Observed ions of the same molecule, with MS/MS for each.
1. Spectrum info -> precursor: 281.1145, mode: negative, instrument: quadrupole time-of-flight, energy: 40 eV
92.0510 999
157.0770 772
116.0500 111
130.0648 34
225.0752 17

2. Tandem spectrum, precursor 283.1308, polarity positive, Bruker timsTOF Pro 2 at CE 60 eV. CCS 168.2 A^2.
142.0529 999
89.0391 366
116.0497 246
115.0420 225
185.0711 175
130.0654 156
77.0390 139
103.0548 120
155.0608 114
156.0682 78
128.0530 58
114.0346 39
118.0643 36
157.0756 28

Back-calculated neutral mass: 282.1218 from 281.1145 as [M-H]-, 282.1235 from 283.1308 as [M+H]+.
{"formula": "C14H14N6O", "fragments": "from the [M-H]- precursor, 157.0770 C10H9N2-", "smiles": "Cc1cc(C(=O)Nc2nncn2C)nn1-c1ccccc1"}
